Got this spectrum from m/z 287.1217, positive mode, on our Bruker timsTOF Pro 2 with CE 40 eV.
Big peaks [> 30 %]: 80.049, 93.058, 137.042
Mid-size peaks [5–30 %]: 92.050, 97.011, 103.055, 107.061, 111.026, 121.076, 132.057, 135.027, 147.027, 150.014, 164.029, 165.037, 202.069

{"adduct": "[M+H]+", "neutral_mass": "286.1140", "precursor_ion": "C16H19N2OS+", "fragments": "150.014 C8H6OS+, 137.042 C8H9S+, 135.027 C8H7S+, 121.076 C7H9N2+, 107.061 C6H7N2+, 93.058 C6H7N+, 92.050 C6H6N+, 80.049 C5H6N+", "formula": "C16H18N2OS", "rdbe": "9", "groups": "amide; pyridine; thiophene", "smiles": "Cc1ccc(C2CC2C(=O)N(C)Cc2ccncc2)s1"}
